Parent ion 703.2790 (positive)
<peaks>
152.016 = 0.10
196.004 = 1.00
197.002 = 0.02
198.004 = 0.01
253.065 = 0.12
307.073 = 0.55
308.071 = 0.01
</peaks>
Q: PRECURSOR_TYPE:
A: [2M+Na]+
Q: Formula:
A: C16H24N2O4S
Q: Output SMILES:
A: COCc1ncsc1C(=O)N1CCCCC1C(=O)OC(C)(C)C
Q: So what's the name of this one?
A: tert-butyl 1-[4-(methoxymethyl)-1,3-thiazole-5-carbonyl]piperidine-2-carboxylate
Q: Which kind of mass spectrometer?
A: Bruker timsTOF Pro 2
Q: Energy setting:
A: 60 eV
Q: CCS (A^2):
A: 250.1
